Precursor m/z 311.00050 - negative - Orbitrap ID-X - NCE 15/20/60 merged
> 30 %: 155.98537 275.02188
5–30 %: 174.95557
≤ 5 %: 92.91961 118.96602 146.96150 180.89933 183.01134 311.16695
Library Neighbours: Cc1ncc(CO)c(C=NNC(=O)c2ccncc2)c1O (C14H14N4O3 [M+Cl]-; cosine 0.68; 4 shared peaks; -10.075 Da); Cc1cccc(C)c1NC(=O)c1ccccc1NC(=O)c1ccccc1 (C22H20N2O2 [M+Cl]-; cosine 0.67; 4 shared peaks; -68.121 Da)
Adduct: [M+Cl]-
Neutral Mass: 276.0302
Formula: C13H9ClN2O3
Class: Benzenoids > Benzene and substituted derivatives > Nitrobenzenes
Smiles: O=C(Nc1ccccc1)c1cc([N+](=O)[O-])ccc1Cl
Name: 2-Chloro-5-nitro-N-phenylbenzamide
